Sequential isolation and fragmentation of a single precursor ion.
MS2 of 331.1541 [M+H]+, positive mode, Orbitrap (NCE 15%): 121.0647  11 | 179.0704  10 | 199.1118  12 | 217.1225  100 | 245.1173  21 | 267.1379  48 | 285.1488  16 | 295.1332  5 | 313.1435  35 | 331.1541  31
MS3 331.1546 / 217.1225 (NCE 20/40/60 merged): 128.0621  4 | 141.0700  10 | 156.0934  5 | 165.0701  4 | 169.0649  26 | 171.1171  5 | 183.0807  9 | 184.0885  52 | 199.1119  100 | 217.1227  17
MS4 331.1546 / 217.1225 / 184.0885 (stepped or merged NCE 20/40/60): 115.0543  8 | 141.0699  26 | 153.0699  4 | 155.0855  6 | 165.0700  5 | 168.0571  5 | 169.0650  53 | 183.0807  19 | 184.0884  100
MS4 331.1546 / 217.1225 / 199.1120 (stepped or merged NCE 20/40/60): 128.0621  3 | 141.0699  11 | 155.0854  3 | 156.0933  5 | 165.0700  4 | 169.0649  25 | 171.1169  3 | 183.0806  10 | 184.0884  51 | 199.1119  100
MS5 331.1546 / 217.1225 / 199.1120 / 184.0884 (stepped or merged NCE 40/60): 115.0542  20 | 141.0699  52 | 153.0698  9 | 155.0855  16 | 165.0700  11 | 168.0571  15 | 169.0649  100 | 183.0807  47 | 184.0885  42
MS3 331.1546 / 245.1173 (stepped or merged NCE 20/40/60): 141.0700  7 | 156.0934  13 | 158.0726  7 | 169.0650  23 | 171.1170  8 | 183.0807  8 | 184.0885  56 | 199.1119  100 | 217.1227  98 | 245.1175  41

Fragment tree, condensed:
C19H23O5+, minus C5H6O3 gives C14H17O2+, minus CH5O gives C13H12O+
C19H23O5+, minus C5H6O3 gives C14H17O2+, minus H2O gives C14H15O+, minus CH3 gives C13H12O+
C19H23O5+, minus C4H6O2 gives C15H17O3+
{"formula": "C19H22O5", "np_class": "Terpenoids / Diterpenoids", "smiles": "CC1=CC(=O)CC2C1(O)CCC(C)C21CC(c2ccoc2)OC1=O", "name": "5'-(furan-3-yl)-4a-hydroxy-4,7-dimethylspiro[5,6,7,8a-tetrahydro-1H-naphthalene-8,3'-oxolane]-2,2'-dione"}
